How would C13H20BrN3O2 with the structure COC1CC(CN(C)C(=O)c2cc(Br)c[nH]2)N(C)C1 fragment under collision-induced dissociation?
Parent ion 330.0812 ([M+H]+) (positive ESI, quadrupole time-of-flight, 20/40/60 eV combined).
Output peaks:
330.081 999 (C13H21BrN3O2+), 128.107 854 (C7H14NO+), 159.150 443 (C8H19N2O+), 96.081 326 (C6H10N+), 94.065 80 (C6H8N+), 171.939 78 (C5H3BrNO+), 81.058 38 (C5H7N+)
CCS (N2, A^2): 166.1
